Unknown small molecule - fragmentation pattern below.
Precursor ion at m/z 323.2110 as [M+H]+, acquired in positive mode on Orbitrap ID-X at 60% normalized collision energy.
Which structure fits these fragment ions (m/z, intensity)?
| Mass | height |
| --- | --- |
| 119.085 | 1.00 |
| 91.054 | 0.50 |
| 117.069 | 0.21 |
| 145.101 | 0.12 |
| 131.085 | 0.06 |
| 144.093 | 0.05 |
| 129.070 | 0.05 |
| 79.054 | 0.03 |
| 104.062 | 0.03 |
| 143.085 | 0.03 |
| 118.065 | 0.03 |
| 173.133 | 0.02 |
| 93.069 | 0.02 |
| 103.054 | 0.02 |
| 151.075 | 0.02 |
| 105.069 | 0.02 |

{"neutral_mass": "322.2045", "fragments": "145.101 C11H13+, 131.085 C10H11+, 119.085 C9H11+, 117.069 C9H9+, 91.054 C7H7+", "diagnostic_ions": "91.054 = benzyl/tropylium", "formula": "C21H26N2O", "smiles": "CCc1ccc(CC(C)(C)C=NNC(=O)Cc2ccccc2)cc1"}
